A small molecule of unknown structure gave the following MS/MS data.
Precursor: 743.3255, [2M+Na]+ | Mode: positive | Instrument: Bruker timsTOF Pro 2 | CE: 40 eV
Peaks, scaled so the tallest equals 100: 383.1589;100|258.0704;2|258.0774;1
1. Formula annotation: C19H24N2O5
2. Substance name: 2-{1-[1-(4-methoxyphenyl)-5-oxopyrrolidine-3-amido]cyclopentyl}acetic acid
3. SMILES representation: N1(c2ccc(OC)cc2)CC(C(=O)NC2(CC(=O)O)CCCC2)CC1=O
